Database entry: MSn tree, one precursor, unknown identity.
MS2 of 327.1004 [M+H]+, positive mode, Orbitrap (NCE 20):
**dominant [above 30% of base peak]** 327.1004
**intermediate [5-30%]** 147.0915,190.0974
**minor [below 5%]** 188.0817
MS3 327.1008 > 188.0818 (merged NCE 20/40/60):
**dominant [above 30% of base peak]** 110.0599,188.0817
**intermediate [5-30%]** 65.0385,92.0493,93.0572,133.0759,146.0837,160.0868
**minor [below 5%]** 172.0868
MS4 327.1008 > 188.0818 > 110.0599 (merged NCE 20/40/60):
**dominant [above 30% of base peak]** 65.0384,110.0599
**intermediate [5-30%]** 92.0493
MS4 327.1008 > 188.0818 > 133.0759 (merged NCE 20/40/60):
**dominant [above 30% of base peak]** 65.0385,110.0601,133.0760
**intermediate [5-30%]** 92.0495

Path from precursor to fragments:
C17H16ClN4O+ -(C7H6ClN)-> C10H10N3O+ -(C2HNO)-> C8H9N2+
Based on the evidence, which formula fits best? C17H15ClN4O
Proposed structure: Cc1ccn2c(C(=O)NN=Cc3ccc(Cl)cc3)c(C)nc2c1
